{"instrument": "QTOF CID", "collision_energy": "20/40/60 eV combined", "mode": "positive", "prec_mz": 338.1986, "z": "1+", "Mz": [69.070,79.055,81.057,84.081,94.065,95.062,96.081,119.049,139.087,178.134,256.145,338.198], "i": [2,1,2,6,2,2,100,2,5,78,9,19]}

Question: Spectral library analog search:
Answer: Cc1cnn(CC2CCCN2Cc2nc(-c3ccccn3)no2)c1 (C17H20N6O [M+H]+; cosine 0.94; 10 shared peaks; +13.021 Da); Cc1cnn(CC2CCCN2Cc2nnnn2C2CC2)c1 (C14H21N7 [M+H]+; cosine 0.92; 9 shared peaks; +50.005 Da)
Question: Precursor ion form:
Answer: [M+H]+
Question: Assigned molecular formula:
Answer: C19H23N5O
Question: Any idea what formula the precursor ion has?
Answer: C19H24N5O+
Question: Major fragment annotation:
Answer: 256.145 C15H18N3O+, 178.134 C10H16N3+, 96.081 C6H10N+
Question: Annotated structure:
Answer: Cc1ccc(-c2nnc(CN3CCCC3Cn3cc(C)cn3)o2)cc1
